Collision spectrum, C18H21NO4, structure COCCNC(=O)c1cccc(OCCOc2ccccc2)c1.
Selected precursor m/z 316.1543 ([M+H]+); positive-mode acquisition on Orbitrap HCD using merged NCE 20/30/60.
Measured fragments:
strong (>30%): 241.086 284.128
medium (5-30%): 111.044 121.028 141.070 170.073 316.154
weak (<5%): 121.065
